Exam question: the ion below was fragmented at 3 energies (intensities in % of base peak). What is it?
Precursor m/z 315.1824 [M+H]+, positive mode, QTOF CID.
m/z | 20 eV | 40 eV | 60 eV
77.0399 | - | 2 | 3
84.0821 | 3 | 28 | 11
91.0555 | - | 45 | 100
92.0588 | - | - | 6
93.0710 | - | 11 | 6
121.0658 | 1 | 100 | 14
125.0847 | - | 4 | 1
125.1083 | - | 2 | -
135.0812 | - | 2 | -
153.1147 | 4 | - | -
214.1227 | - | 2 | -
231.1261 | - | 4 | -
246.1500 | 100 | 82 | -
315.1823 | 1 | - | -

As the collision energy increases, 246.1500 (C15H20NO2+) gives way to 91.0555 (C7H7+) as the dominant ion.
1. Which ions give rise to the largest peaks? 246.1500 C15H20NO2+; 121.0658 C8H9O+; 93.0710 C7H9+; 91.0555 C7H7+; 84.0821 C5H10N+
2. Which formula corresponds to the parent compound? C17H22N4O2
3. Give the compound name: 3-(2-methoxyphenyl)-1-[(2S)-2-[(1H-1,2,3-triazol-1-yl)methyl]pyrrolidin-1-yl]propan-1-one
4. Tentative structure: COc1ccccc1CCC(=O)N1CCCC1Cn1ccnn1
